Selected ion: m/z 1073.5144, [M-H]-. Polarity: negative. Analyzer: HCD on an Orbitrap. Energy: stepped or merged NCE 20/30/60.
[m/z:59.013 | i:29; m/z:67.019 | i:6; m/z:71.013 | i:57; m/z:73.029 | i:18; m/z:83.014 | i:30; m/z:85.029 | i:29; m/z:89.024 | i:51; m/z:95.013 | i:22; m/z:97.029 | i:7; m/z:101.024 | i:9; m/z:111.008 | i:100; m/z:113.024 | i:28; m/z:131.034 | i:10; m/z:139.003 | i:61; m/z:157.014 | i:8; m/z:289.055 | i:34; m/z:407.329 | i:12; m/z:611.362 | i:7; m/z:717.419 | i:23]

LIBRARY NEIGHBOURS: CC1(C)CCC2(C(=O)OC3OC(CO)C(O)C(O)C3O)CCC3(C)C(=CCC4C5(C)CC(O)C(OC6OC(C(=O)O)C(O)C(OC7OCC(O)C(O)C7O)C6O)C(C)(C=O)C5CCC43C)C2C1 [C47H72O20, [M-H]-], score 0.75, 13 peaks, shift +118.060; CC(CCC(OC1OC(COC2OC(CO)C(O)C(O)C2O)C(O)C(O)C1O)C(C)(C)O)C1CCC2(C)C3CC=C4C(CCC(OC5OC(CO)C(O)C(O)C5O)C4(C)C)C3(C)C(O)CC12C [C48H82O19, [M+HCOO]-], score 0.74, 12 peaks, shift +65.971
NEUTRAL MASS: 1074.5247
FORMULA: C52H82O23
CLASS: Lipids and lipid-like molecules > Prenol lipids > Terpene glycosides
GROUPS: carboxylic acid, ester, alcohol, glycoside
SMILES: O1C(CO)C(O)C(O)C(O)C1OC(=O)C12CCC(C)(C)CC1C1=CCC3C4(C)CCC(OC5OC(C(=O)O)C(OC6OCC(O)C(O)C6O)C(OC6OCC(O)(CO)C6O)C5O)C(C)(C)C4CCC3(C)C1(C)CC2O
